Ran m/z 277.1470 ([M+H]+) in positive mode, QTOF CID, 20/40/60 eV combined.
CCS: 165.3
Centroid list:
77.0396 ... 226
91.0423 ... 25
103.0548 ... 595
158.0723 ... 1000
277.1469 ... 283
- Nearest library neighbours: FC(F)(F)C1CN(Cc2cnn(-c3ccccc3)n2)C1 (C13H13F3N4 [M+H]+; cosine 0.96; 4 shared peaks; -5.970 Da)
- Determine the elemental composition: C14H17FN4O
- Structural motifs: alcohol; tertiary amine; benzene ring; pyrrolidine
- Elucidated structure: C1C(F)CN(Cc2cnn(-c3ccccc3)n2)C1CO
